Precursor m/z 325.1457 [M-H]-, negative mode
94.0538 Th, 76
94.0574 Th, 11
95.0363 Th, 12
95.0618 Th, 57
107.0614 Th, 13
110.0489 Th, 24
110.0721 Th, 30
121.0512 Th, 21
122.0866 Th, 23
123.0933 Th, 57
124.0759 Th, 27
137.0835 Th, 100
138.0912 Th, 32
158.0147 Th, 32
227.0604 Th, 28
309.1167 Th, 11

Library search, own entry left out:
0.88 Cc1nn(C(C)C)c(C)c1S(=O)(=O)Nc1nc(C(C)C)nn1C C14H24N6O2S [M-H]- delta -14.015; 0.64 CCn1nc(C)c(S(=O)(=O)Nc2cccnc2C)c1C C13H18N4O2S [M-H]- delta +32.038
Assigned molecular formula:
C13H22N6O2S
Functional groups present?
sulfonamide, pyrazole
Identify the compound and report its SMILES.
CCn1nc(C)c(S(=O)(=O)Nc2nc(C(C)C)nn2C)c1C
Instrument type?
Bruker timsTOF Pro 2
Energy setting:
60 eV
CCS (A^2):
176.7
